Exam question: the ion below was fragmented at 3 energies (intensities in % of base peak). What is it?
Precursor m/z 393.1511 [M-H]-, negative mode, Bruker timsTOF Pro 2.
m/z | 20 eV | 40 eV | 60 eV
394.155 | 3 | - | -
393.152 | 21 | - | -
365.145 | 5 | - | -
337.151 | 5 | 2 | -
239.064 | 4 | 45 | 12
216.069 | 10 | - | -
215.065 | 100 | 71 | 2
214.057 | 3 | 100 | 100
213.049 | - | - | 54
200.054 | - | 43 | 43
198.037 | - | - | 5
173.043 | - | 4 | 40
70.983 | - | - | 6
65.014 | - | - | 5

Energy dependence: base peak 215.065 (C12H11N2S-) at low CE -> 214.057 (C12H10N2S-) at high CE.
1. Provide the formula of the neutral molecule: C20H22N6OS
2. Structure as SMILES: N1CCC(n2cc(C(=O)Nc3nc(-c4ccc5c(c4)CCC5)cs3)nn2)CC1
